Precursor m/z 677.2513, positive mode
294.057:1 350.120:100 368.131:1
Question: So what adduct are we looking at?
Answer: [2M+Na]+
Question: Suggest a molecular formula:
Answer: C14H16F3N5O
Question: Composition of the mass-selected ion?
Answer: C28H32F6N10NaO2+
Question: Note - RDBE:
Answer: 8
Question: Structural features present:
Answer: amide; benzene ring; aryl fluoride
Question: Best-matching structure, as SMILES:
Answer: c1(F)ccc(N(CC(F)F)C(=O)c2nnn(C(C)(C)C)n2)cc1
Question: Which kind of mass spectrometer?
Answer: Bruker timsTOF Pro 2
Question: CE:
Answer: 20 eV
Question: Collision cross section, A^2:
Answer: 256.1
